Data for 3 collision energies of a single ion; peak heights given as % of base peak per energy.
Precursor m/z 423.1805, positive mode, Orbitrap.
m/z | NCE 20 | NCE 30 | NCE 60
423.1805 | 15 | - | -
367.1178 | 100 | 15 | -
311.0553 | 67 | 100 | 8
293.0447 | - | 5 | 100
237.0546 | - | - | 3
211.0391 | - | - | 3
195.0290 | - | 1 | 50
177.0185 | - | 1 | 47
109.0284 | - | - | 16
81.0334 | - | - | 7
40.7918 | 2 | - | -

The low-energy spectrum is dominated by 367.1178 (C21H19O6+), the high-energy spectrum by 293.0447 (C17H9O5+).
Question: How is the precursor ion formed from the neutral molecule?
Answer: [M+H]+
Question: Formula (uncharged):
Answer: C25H26O6
Question: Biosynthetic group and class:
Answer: Shikimates and Phenylpropanoids / Isoflavonoids / Isoflavones
Question: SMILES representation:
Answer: CC(C)=CCc1c(O)c(CC=C(C)C)c2occ(-c3ccc(O)cc3O)c(=O)c2c1O
Question: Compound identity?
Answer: 8-prenylluteone
